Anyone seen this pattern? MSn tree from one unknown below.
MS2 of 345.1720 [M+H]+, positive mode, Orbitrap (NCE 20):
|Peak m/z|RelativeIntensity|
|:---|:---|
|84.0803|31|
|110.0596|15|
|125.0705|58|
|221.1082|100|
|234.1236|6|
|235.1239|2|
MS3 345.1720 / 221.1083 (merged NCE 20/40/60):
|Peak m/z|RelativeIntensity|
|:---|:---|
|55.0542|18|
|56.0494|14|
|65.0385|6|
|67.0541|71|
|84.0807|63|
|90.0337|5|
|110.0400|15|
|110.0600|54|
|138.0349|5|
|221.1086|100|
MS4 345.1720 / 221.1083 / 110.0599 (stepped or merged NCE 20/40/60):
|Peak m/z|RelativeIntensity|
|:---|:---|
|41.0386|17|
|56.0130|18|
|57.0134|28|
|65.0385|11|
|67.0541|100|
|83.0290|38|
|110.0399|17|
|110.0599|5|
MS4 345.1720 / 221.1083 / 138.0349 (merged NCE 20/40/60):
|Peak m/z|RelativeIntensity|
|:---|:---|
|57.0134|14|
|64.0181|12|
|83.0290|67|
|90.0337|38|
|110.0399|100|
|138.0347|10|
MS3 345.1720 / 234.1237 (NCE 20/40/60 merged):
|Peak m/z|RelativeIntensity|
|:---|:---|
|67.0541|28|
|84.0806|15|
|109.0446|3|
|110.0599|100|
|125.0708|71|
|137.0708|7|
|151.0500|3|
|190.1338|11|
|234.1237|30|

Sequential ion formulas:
C18H22FN4O2+, minus C6H8N2O gives C12H14FN2O+, minus C6H6FN gives C6H8NO+
C18H22FN4O2+, minus C6H8N2O gives C12H14FN2O+, minus C5H9N gives C7H5FNO+
C18H22FN4O2+, minus C6H6FN gives C12H16N3O2+
Identify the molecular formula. C18H21FN4O2
Please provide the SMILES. CCc1cnc(OC2CCN(C(=O)Nc3ccccc3F)CC2)nc1
